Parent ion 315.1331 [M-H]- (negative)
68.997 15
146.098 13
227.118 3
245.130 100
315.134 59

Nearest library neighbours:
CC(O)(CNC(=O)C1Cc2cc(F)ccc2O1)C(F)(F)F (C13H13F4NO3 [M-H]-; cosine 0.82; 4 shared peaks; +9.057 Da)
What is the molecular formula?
C15H19F3N2O2
Substructure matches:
amide, alcohol, trifluoromethyl
State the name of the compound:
2,5-dicyclopropyl-N-methyl-N-(3,3,3-trifluoro-2-hydroxypropyl)-1H-pyrrole-3-carboxamide
Resolved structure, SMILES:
CN(CC(O)C(F)(F)F)C(=O)c1cc(C2CC2)[nH]c1C1CC1
Instrument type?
Bruker timsTOF Pro 2
Energy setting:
20/40/60 eV combined
CCS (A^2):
174.7
